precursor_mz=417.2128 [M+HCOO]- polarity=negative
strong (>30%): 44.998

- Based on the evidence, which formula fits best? C19H32O7
- Give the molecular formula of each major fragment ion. 44.998 CHO2-
- How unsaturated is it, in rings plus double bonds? 4
- Assigned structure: CC(=O)C=CC1C(C)CC(OC2OC(CO)C(O)C(O)C2O)CC1(C)C
- Which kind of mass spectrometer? Orbitrap ID-X
- CE: NCE 60%
